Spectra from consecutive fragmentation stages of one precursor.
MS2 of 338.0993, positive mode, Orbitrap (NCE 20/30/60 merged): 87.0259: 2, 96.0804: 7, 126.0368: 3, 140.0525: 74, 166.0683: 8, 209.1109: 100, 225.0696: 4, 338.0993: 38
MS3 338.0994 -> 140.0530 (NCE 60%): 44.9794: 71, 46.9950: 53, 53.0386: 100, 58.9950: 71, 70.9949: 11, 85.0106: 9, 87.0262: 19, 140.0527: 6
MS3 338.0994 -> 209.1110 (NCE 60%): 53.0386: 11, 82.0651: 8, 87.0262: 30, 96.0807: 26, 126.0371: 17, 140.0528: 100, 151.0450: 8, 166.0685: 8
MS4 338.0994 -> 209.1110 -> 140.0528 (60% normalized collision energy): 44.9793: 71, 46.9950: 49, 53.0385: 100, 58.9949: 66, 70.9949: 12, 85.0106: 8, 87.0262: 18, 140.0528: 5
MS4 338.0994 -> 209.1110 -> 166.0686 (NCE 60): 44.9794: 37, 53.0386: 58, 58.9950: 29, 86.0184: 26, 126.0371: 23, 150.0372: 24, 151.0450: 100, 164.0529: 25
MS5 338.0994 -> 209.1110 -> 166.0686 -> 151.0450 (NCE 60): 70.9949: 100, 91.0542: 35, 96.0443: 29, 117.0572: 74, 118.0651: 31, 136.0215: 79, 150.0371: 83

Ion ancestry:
C15H20N3O2S2+ -(C8H10N2O2S)-> C7H10NS+
C15H20N3O2S2+ -(C4H3NO2S)-> C11H17N2S+ -(C4H7N)-> C7H10NS+
C15H20N3O2S2+ -(C4H3NO2S)-> C11H17N2S+ -(C2H5N)-> C9H12NS+ -(CH3)-> C8H9NS+
Q: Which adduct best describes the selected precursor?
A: [M+H]+
Q: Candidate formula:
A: C15H19N3O2S2
Q: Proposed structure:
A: C(c1nc(C(=O)O)cs1)N1CCCC(c2nc(C)c(C)s2)C1
